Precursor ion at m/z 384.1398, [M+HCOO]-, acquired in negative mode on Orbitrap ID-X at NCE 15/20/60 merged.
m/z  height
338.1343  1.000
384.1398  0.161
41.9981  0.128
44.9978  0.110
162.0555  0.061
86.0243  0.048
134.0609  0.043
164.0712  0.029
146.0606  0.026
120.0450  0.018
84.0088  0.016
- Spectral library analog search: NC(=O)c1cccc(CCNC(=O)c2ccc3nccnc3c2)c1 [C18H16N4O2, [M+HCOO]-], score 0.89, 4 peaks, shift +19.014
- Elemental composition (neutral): C15H21N3O6
- Which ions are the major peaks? 338.1343 C15H20N3O6-, 162.0555 C9H8NO2-, 134.0609 C8H8NO-, 86.0243 C3H4NO2-, 41.9981 CNO-
- Unsaturation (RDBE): 7
- Class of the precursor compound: Benzenoids > Benzene and substituted derivatives > Benzoic acids and derivatives
- Proposed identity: LM 22A4
- Please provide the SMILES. O=C(NCCO)c1cc(C(=O)NCCO)cc(C(=O)NCCO)c1
